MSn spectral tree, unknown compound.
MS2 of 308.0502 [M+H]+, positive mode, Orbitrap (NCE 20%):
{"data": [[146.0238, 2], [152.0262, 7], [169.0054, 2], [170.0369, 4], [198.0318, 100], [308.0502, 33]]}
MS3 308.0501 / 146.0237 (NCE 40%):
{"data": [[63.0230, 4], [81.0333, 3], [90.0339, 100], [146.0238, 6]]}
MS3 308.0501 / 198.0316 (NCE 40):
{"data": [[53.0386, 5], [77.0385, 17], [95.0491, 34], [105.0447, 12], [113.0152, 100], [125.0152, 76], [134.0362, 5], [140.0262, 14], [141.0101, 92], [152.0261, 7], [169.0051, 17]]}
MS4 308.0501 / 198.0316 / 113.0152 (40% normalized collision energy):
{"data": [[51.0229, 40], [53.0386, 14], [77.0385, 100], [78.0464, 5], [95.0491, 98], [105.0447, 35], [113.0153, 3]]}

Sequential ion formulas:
C15H15ClNO2S+, minus C7H11ClS gives C8H4NO2+
C15H15ClNO2S+, minus C6H6S gives C9H9ClNO2+, minus C3H3NO2 gives C6H6Cl+
Which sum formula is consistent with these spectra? C15H14ClNO2S
Write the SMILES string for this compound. O=C(O)C(c1ccccc1Cl)N1CCc2sccc2C1
Compound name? clopidogrel carboxylic acid
